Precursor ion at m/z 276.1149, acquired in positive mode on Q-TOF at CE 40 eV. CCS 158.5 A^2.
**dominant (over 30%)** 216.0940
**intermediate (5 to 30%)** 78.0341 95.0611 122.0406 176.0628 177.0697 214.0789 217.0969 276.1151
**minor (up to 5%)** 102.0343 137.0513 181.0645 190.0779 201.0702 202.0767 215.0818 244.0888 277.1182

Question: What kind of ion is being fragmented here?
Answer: [M+H]+
Question: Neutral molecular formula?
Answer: C14H14FN3O2
Question: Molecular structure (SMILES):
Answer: C1c2nnc(-c3ccccc3F)n2CCC1C(=O)OC
